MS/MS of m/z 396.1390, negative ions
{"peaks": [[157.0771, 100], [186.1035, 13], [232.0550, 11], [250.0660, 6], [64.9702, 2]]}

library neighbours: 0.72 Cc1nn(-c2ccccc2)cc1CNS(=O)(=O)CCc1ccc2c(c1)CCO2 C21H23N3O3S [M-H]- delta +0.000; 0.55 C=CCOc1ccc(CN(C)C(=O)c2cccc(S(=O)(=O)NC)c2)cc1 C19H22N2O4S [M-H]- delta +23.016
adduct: [M-H]-
candidate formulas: C21H23N3O3S (+0.7 ppm), C18H27ClF3NOS (+2.2 ppm), C13H25Cl2F4N5 (+10.0 ppm); 120 CHNOPSFCl formulas within 10 ppm
formula: C21H23N3O3S
smiles: Cn1cc(CNS(=O)(=O)CCc2ccc3c(c2)CCO3)c(-c2ccccc2)n1
instrument: Bruker timsTOF Pro 2
collision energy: 40 eV
ccs: 197.2
